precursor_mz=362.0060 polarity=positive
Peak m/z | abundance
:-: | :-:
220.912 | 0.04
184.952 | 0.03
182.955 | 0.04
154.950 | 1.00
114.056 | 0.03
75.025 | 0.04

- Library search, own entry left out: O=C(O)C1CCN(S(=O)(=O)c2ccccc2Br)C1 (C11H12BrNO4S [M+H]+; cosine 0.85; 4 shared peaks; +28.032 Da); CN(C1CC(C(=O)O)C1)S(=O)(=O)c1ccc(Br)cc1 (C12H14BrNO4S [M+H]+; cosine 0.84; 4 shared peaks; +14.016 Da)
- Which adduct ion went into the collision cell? [M+H]+
- What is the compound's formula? C13H16BrNO4S
- Please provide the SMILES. CCC1C(C(=O)O)CCN1S(=O)(=O)c1ccccc1Br
- Which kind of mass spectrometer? Bruker timsTOF Pro 2
- Energy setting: 60 eV
- CCS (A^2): 160.6
